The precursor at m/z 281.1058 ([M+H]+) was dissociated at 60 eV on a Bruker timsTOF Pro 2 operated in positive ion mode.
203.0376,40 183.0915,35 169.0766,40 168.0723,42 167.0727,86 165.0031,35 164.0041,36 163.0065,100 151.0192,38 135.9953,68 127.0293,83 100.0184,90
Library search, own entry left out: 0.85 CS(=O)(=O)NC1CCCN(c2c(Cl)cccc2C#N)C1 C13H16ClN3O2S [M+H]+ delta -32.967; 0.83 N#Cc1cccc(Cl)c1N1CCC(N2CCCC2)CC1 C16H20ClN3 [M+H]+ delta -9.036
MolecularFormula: C14H17ClN2O2
From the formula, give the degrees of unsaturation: 7
Proposed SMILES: N#Cc1cccc(Cl)c1N1CCCC(OCCO)C1
